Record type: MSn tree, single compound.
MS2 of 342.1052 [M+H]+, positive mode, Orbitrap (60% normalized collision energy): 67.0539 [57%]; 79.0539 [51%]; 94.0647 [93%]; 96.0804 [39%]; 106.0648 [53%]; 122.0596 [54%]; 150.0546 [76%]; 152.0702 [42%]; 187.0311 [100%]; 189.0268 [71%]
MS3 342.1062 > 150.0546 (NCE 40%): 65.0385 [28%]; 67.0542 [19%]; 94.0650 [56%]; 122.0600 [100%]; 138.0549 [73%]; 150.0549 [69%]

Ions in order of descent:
C15H15F3N3O3+ -(C7H7F3N2O)-> C8H8NO2+
{"formula": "C15H14F3N3O3", "smiles": "O=C(Nc1ccc(C(F)(F)F)nc1)c1coc(C2CCOCC2)n1"}
